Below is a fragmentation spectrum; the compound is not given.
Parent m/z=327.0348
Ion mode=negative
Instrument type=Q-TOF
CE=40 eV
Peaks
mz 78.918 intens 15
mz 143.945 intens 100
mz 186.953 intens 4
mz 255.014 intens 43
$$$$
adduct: [M-H]-
formula: C13H17BrN2O3
smiles: CCn1cc(Br)cc1C(=O)N1CCC(C(=O)O)CC1
